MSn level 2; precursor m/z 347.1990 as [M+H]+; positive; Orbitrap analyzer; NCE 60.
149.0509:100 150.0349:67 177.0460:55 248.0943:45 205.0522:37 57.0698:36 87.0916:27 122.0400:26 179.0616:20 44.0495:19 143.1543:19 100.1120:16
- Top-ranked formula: C17H23FN6O
- What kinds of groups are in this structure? amide, tertiary amine, aniline nitrogen, benzene ring, piperazine, aryl fluoride
- Output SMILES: CC(C)CN1CCN(C(=O)c2n[nH]nc2Nc2ccccc2F)CC1
- Structure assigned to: {5-[(2-fluorophenyl)amino]-1H-1,2,3-triazol-4-yl}[4-(2-methylpropyl)piperazin-1-yl]methanone
